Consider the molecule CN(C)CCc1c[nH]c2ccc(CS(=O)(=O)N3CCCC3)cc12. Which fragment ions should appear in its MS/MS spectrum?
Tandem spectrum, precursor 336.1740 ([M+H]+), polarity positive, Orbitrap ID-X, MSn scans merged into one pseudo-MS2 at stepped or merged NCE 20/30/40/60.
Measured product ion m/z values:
Tall: 158.096 [C11H12N+], 157.088 [C11H11N+], 156.081 [C11H10N+], 58.065 [C3H8N+]
Medium: 336.174 [C17H26N3O2S+], 291.116 [C15H19N2O2S+], 201.138 [C13H17N2+], 143.073 [C10H9N+], 128.062 [C10H8+], 115.054 [C9H7+]
Short: 154.065 [C11H8N+], 142.065 [C10H8N+]
